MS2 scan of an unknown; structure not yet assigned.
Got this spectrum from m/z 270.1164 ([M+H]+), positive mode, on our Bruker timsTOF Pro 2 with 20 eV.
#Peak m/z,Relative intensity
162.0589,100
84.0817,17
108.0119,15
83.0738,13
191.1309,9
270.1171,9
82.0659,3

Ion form [M+H]+; neutral M computed as 270.1164 - 1.0073 = 269.1091.
Neutral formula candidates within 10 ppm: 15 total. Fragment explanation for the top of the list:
C11H13F2N5O +1.1 ppm, 94%
C13H17ClFN3 -1.4 ppm, 94%
C13H19NO3S +2.1 ppm, 100%
C14H12FN5 +5.4 ppm, 94%
C7H20N5O2PS +5.9 ppm, 100%
Fragment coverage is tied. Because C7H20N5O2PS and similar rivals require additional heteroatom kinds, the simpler C13H19NO3S is chosen (+2.1 ppm; RDBE 5).
Explaining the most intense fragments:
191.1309 C12H17NO+, loss of CH3O2S
162.0589 C6H12NO2S+, loss of C7H8O
108.0119 C2H6NO2S+, loss of C11H14O
84.0817 C5H10N+, loss of C8H10O3S; tetrahydropyridinium (piperidine type)
83.0738 C5H9N+, loss of C8H11O3S
Portions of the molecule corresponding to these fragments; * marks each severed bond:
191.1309 *N1CCC(c2ccc(OC)cc2)CC1
162.0589 *C1CCN(S(C)(=O)=O)CC1
84.0817 *C1CCN(*)CC1
83.0738 *C1CCN(*)CC1
Structure: c1cc(C2CCN(S(C)(=O)=O)CC2)ccc1OC (C13H19NO3S).
